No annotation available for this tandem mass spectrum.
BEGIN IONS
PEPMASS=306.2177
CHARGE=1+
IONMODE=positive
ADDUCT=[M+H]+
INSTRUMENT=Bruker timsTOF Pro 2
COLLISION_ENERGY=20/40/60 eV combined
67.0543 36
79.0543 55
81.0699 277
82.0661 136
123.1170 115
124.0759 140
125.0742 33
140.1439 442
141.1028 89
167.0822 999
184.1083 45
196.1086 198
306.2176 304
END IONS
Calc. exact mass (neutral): 305.2103. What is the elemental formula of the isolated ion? C17H28N3O2+. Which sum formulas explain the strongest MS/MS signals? 196.1086 C9H14N3O2+; 167.0822 C8H11N2O2+; 141.1028 C7H13N2O+; 140.1439 C9H18N+; 124.0759 C7H10NO+; 123.1170 C9H15+; 82.0661 C5H8N+; 81.0699 C6H9+. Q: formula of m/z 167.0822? C8H11N2O2+. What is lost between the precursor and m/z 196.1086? C8H14. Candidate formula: C17H27N3O2. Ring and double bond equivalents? 6. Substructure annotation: urea. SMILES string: Cc1noc(C)c1CCNC(=O)NC1CC1C1CCCCC1.
